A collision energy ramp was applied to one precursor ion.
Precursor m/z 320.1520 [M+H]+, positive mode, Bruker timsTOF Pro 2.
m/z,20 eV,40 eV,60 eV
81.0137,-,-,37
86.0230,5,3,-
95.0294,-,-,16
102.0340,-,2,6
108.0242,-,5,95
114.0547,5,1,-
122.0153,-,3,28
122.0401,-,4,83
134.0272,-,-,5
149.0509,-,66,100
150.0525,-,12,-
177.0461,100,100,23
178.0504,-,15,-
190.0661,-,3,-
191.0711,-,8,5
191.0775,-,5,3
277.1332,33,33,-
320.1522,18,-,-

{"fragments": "122.0401 C7H5FN+, 108.0242 C6H3FN+, 95.0294 C6H4F+", "formula": "C15H18FN5O2", "smiles": "CCOC1CCN(C(=O)c2ccc(-n3nnnc3C)cc2F)C1", "name": "1-{4-[(3S)-3-ethoxypyrrolidine-1-carbonyl]-3-fluorophenyl}-5-methyl-1H-1,2,3,4-tetrazole"}
